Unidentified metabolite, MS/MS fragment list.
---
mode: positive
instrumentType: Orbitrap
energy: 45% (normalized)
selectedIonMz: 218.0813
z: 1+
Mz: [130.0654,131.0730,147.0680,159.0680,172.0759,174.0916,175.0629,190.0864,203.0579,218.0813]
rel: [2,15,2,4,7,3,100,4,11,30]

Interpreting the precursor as [M+H]+ gives M = 218.0813 - 1.0073, i.e. 217.0740 Da.
Considering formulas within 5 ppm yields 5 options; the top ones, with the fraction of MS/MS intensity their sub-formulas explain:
C12H11NO3 +0.6 ppm, 100%
C10H13F2NS +1.6 ppm, 18%
C7H14F3NOS -3.7 ppm, 0%
C7H12ClN5O +4.5 ppm, 0%
C9H12FNO4 -4.7 ppm, 0%
No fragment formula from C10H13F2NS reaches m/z 175.0629, yet C12H11NO3 explains it as C10H9NO2+.
Going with C12H11NO3 here - most fragments fit it, +0.6 ppm off, RDBE 8.
Main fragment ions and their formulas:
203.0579 C11H9NO3+, loss of a methyl radical (CH3)
190.0864 C11H12NO2+, loss of carbon monoxide (CO)
175.0629 C10H9NO2+, loss of C2H3O
172.0759 C11H10NO+, loss of formic acid (or H2O + CO) (CH2O2)
159.0680 C10H9NO+, loss of C2H3O2
131.0730 C9H9N+, loss of C3H3O3
Fragmentation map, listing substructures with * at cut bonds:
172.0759 *c1cc(C)nc2ccc(OC)cc12
Solution: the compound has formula C12H11NO3 and SMILES c12cc(OC)ccc1nc(C)cc2C(=O)O.
